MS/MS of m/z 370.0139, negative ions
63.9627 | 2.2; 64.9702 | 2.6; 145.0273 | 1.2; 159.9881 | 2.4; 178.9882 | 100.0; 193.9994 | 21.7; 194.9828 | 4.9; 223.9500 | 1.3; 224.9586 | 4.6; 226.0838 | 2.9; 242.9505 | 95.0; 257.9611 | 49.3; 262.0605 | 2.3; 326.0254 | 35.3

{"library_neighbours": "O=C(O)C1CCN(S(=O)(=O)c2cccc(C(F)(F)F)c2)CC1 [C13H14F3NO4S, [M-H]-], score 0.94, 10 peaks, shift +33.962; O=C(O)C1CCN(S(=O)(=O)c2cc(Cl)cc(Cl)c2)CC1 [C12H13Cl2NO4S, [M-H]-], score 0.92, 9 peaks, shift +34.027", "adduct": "[M-H]-", "formula": "C13H13ClF3NO4S", "fragments": "326.0254 C12H12ClF3NO2S-; 257.9611 C7H4ClF3NO2S-; 242.9505 C7H3ClF3O2S-; 178.9882 C7H3ClF3-", "neutral_losses": "CO2 (carbon dioxide) to 326.0254", "smiles": "O=C(O)C1CCN(S(=O)(=O)c2ccc(Cl)c(C(F)(F)F)c2)CC1", "instrument": "Bruker timsTOF Pro 2", "collision_energy": "40 eV", "ccs": "176.6"}
